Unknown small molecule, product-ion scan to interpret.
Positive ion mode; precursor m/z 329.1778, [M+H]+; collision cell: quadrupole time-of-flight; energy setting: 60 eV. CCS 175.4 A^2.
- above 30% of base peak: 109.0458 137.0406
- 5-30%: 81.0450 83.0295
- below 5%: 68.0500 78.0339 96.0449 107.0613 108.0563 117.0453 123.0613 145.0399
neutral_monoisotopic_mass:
328.1699
Best-matching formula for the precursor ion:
C18H22FN4O+
Fragment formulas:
137.0406 C8H6FO+; 117.0453 C7H5N2+; 109.0458 C7H6F+; 81.0450 C4H5N2+
Which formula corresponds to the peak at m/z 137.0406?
C8H6FO+
Loss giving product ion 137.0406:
C10H16N4
Telltale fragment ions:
109.0458 = fluorobenzyl
What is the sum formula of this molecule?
C18H21FN4O
Degrees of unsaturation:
10
Which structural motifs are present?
amide, tertiary amine, benzene ring, pyrrolidine, pyrimidine, aryl fluoride
Suggested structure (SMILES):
c1cc(C(=O)N2CCC(N(C)Cc3ncccn3)C2)cc(F)c1C
